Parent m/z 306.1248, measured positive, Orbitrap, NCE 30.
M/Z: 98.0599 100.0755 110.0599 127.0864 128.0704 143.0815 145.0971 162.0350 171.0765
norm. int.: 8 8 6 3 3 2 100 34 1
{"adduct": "[M+H]+", "neutral_mass": "305.1176", "precursor_ion": "C15H17FN3O3+", "fragments": "162.0350 C9H5FNO+, 145.0971 C6H13N2O2+, 128.0704 C6H10NO2+, 110.0599 C6H8NO+, 100.0755 C5H10NO+, 98.0599 C5H8NO+", "formula": "C15H16FN3O3", "rdbe": "9", "groups": "amide, alcohol, benzene ring, indole, piperidine, aryl fluoride", "smiles": "NC(=O)C1(O)CCN(C(=O)c2cc3c(F)cccc3[nH]2)CC1"}
